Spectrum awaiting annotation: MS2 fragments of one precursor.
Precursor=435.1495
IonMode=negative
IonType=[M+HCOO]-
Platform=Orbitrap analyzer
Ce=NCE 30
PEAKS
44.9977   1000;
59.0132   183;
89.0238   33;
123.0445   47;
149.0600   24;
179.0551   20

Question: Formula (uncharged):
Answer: C17H26O10
Question: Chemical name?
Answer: reptoside
Question: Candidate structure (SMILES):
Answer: CC(=O)OC1(C)CCC2(O)C=COC(OC3OC(CO)C(O)C(O)C3O)C21
